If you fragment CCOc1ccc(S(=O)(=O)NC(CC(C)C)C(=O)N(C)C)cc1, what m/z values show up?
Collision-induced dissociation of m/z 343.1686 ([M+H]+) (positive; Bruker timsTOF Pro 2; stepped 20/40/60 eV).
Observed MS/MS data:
m/e:
185.027; 270.116; 121.066; 77.039; 109.029; 343.169; 91.055; 137.060; 297.163; 149.072; 221.096; 141.001
relative abundance:
100; 74; 56; 31; 27; 22; 20; 18; 17; 16; 10; 7
assignment:
C8H9O3S+; C13H20NO3S+; C8H9O+; C6H5+; -; C16H27N2O4S+; C7H7+; -; C15H25N2O2S+; -; -; C6H5O2S+
